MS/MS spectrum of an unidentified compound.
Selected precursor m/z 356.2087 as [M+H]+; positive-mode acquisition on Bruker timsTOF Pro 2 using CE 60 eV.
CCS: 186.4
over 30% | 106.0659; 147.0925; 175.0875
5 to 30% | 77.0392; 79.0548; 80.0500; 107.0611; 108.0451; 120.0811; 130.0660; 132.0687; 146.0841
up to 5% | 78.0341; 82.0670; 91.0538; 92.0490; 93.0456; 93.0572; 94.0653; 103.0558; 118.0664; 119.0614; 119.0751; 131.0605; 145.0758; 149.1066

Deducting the [M+H]+ adduct from the precursor gives 356.2087 - 1.0073 = 355.2014 Da.
How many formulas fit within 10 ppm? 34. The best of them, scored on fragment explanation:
C16H26FN5O3 -1.5 ppm, 100%
C19H25N5O2 +1.7 ppm, 100%
C17H30N3O3P -3.0 ppm, 100%
C14H26ClN9 +4.1 ppm, 100%
C16H29N5O2S -7.8 ppm, 100%
Although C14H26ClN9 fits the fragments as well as C19H25N5O2 does, the formula is C19H25N5O2 (+1.7 ppm, RDBE 10).
Subformula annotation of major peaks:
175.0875 C10H11N2O+, loss of C9H15N3O
147.0925 C9H11N2+, loss of C10H15N3O2
108.0451 C6H6NO+, loss of C13H20N4O
107.0611 C6H7N2+, loss of C13H19N3O2
106.0659 C7H8N+, loss of C12H18N4O2
Bond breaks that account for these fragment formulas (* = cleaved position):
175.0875 *C(=O)c1c(C)nc(C2CC2)nc1C
147.0925 *c1c(C)nc(C2CC2)nc1C
The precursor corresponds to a C19H25N5O2 species with structure C1CC1c1nc(C)c(C(=O)NC2CC(Cn3cccn3)CC2O)c(C)n1.
